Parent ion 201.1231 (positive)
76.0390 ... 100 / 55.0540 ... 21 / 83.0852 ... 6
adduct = [M+H]+
formula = C9H16N2O3
fragments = 83.0852 C6H11+, 76.0390 C2H6NO2+, 55.0540 C4H7+
class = Carboxylic acids and derivatives
smiles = O=C(O)CNC(=O)NC1CCCCC1
name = N-[(CYCLOHEXYLAMINO)CARBONYL]GLYCINE
instrument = Orbitrap ID-X
collision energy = stepped or merged NCE 15/20/60
